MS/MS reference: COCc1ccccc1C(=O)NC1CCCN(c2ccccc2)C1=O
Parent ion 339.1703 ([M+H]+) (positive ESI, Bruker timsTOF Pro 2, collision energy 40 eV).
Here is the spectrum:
91.054 (25%)  106.065 (3%)  119.049 (41%)  146.097 (45%)  149.060 (100%)  174.092 (2%)  186.092 (4%)  307.144 (2%)
CCS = 180.0
